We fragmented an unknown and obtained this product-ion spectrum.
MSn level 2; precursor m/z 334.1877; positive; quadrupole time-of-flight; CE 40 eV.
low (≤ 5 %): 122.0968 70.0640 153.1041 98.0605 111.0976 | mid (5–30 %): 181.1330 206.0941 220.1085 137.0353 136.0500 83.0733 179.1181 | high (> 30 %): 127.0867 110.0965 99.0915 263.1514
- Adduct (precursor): [M+H]+
- Deduce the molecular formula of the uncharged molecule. C16H23N5O3
- Which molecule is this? 6-methoxy-N-[1-(1-methyl-2-oxopyrrolidin-3-yl)piperidin-4-yl]pyrazine-2-carboxamide
- What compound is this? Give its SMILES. COc1cncc(C(=O)NC2CCN(C3CCN(C)C3=O)CC2)n1
